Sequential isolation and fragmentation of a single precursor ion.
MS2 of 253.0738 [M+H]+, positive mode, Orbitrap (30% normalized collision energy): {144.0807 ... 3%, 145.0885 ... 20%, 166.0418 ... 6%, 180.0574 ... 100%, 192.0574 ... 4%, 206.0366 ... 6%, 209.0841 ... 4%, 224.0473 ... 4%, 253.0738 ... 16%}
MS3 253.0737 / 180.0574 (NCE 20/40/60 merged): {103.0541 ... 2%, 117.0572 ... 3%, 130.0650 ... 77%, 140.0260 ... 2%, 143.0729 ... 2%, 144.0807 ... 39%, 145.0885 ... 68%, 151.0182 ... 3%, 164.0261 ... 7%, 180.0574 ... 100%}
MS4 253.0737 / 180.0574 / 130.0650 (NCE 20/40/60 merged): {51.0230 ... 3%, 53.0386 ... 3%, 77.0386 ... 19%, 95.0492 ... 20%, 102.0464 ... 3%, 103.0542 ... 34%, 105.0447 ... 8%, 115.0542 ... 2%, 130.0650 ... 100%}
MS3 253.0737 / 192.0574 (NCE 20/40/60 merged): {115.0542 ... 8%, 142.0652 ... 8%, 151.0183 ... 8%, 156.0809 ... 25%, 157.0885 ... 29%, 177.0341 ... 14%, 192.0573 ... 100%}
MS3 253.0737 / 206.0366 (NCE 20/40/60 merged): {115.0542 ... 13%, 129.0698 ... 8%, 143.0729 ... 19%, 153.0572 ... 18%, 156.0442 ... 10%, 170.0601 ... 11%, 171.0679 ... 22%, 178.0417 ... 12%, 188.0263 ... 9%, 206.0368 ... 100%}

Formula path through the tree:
C12H14ClN2O2+, minus C2H3NO2 gives C10H11ClN+, minus CH3Cl gives C9H8N+
C12H14ClN2O2+, minus CH3NO2 gives C11H11ClN+
C12H14ClN2O2+, minus CH5NO gives C11H9ClNO+
Formula	C12H13ClN2O2
Smiles	O=C1Nc2ccc(Cl)cc2C2(CCNCC2)O1
